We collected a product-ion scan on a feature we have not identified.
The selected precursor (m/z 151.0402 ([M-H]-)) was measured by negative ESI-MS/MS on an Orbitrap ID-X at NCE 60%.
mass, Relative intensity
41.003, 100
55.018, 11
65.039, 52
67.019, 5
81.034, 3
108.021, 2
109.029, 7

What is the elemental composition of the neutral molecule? C8H8O3
What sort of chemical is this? Organic oxygen compounds > Organooxygen compounds > Carbonyl compounds
Best-matching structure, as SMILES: CC(=O)c1cc(O)cc(O)c1
Library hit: 3',5'-Dihydroxyacetophenone
